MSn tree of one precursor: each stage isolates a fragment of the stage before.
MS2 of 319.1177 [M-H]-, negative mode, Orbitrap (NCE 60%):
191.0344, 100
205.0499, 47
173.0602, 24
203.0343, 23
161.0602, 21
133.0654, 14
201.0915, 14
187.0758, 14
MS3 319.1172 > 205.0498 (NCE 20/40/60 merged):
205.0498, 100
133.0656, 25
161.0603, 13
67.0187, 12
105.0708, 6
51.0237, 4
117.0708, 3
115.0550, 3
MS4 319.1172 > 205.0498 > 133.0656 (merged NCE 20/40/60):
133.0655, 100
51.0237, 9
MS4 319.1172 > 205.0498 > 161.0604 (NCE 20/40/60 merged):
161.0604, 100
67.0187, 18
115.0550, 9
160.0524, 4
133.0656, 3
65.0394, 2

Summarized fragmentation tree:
C17H19O6- -(C6H10O2)-> C11H9O4- -(C2O3)-> C9H9O-
C17H19O6- -(C6H10O2)-> C11H9O4- -(CO2)-> C10H9O2-
Formula	C17H20O6
Np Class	Polyketides; Cyclic polyketides
Smiles	COc1c(C)c2c(c(O)c1CC=C(C)CCC(=O)O)C(=O)OC2
Name	mycophenolic acid
Main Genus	Penicillium
